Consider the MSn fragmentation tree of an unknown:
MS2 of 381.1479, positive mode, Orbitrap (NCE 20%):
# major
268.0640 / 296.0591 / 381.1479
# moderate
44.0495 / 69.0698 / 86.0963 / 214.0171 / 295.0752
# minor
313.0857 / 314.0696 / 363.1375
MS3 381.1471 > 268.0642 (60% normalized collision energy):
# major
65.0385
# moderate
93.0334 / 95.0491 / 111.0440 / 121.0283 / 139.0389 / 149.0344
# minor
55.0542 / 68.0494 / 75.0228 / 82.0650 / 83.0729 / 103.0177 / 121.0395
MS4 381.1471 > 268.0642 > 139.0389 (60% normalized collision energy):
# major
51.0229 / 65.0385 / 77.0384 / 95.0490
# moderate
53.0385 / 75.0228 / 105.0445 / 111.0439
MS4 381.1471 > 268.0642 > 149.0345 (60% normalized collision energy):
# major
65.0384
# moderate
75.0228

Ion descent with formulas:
C18H25N2O5S+ -(C6H11NO)-> C12H14NO4S+
ADDUCT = [M+H]+
FORMULA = C18H24N2O5S
SMILES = C=CCC(C)NC(=O)C1CCN(S(=O)(=O)c2ccc(C(=O)O)cc2)CC1
